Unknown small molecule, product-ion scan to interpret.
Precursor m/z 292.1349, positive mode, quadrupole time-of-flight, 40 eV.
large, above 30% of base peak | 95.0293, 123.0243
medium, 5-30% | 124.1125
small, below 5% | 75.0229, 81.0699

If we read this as [M+H]+, the neutral should be 292.1349 - 1.0073 = 291.1276 Da.
formula_candidates=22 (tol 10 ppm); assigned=C16H18FNO3; error=+1.9 ppm; rdbe=8
Can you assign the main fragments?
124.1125 C8H14N+, loss of C8H5FO3
123.0243 C7H4FO+, loss of C9H15NO2
95.0293 C6H4F+, loss of C10H15NO3
75.0229 C6H3+, loss of C10H16FNO3
We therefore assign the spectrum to O=C(O)C1CC2CCCCC2N1C(=O)c1cccc(F)c1, a compound of formula C16H18FNO3.
